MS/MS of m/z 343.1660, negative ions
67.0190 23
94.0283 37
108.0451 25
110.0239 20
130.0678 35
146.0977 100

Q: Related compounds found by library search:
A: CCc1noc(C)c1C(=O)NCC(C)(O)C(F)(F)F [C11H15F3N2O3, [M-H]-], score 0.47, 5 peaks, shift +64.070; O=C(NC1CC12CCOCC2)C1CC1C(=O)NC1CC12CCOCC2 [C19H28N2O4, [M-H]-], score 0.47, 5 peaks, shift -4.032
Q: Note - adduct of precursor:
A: [M-H]-
Q: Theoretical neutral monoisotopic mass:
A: 344.1736
Q: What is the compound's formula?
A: C19H24N2O4
Q: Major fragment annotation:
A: 146.0977 C10H12N-; 108.0451 C6H6NO-; 94.0283 C5H4NO-
Q: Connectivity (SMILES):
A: COc1ccccc1C(C)(C)CNC(=O)C(C)NC(=O)c1ccoc1
Q: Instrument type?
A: Bruker timsTOF Pro 2
Q: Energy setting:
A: 60 eV
Q: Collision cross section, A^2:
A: 180.7
